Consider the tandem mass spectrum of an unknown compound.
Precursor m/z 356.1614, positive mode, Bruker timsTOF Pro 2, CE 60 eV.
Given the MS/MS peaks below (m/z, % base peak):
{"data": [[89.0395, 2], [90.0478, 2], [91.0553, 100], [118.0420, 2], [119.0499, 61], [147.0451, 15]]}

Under [M+H]+, neutral M equals 356.1614 - 1.0073 = 355.1541 Da.
Exam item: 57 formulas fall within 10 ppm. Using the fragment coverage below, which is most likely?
C16H22FN3O5 -0.6 ppm, 100%
C12H21N9O2S +0.7 ppm, 100%
C19H21N3O4 +2.6 ppm, 100%
C19H22ClN5 -6.3 ppm, 100%
The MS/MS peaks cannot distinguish C19H21N3O4 from C19H22ClN5. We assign C19H21N3O4 (+2.6 ppm error, RDBE 11).
Interpretation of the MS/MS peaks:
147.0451 C9H7O2+, loss of C10H15N3O2
119.0499 C8H7O+, loss of C11H15N3O3
91.0553 C7H7+, loss of C12H15N3O4; benzyl/tropylium
Formula C19H21N3O4 - structure Cc1cc(C(=O)NC2CCN(C(=O)c3ccc4c(c3)COC4)CC2)no1.
